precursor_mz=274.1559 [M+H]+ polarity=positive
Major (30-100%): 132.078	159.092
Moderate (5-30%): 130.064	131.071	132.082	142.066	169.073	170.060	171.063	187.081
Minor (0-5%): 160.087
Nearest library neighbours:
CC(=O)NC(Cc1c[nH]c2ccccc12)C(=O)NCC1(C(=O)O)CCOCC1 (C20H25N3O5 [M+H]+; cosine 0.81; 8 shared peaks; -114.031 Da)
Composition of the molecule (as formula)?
C15H19N3O2
Deduce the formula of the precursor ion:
C15H20N3O2+
functional_groups:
amide, benzene ring, indole
Proposed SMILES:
CC(=O)NC(Cc1c[nH]c2ccccc12)C(=O)N(C)C
Instrument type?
Bruker timsTOF Pro 2
Which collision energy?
40 eV
CCS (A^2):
159.0
